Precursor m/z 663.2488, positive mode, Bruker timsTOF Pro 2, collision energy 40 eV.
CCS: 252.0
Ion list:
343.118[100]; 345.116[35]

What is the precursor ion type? [2M+Na]+. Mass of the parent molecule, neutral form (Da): 320.1292. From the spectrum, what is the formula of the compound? C17H21ClN2O2. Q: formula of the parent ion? C34H42Cl2N4NaO4+. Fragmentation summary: 343.118 C17H21ClN2NaO2+.
